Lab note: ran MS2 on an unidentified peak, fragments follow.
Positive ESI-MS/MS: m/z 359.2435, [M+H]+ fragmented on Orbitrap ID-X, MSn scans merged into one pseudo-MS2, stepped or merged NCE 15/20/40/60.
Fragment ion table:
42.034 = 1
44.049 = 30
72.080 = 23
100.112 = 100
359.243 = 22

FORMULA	C20H30N4O2
NAME	Pracinostat
SMILES	CCN(CC)CCn1c(CCCC)nc2cc(C=CC(=O)NO)ccc21
